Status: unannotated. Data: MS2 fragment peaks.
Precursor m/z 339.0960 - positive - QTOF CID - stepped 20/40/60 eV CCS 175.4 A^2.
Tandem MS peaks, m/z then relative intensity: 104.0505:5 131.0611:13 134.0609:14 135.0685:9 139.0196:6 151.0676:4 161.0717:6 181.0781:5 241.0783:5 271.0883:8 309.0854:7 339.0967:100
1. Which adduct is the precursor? [M+H]+
2. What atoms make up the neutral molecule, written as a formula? C16H13F3N2O3
3. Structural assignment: O=C(Nc1cnc2c(c1)COCC2)c1c(F)cccc1OC(F)F
